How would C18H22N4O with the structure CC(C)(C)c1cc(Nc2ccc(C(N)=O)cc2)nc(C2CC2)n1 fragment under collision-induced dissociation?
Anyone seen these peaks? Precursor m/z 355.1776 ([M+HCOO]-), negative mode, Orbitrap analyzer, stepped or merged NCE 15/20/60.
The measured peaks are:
- Faint, 0-5%: 291.1617 [C18H19N4-] 44.9977 41.9980 [CNO-]
- Moderate, 5-30%: 293.1409 [C17H17N4O-] 266.1661 [C17H20N3-]
- Intense, 30-100%: 309.1721 [C18H21N4O-]
